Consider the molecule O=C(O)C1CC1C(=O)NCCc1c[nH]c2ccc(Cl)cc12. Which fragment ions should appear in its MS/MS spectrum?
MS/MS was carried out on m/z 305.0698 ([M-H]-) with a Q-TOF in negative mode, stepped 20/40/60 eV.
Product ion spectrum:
strong (>30%): 305.0704 [C15H14ClN2O3-] 261.0809 [C14H14ClN2O-] 84.0462 [C4H6NO-]
medium (5-30%): 193.0539 [C10H10ClN2-] 287.0600 [C15H12ClN2O2-] 110.0252 [C5H4NO2-]
Collision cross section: 166.2
